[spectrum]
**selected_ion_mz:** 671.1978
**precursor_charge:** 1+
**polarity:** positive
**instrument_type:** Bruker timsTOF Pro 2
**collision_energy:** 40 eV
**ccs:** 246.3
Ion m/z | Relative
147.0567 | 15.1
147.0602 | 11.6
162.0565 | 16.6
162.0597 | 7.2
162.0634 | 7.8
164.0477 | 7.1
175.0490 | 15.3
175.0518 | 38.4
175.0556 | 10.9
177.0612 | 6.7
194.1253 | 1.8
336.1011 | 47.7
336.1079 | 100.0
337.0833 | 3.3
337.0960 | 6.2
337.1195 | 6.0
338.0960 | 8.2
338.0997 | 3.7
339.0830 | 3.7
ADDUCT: [2M+H]+
NEUTRAL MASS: 335.0940
FORMULA: C15H17N3O4S
FRAGMENTS: 336.1011 C15H18N3O4S+, 175.0518 C9H7N2O2+, 162.0597 C6H12NO2S+, 147.0567 C8H7N2O+
GROUPS: amide; sulfone; benzene ring; pyrrolidine; imidazole
SMILES: O=C(Cn1c(=O)[nH]c2ccccc21)N1CC2CCS(=O)(=O)C2C1
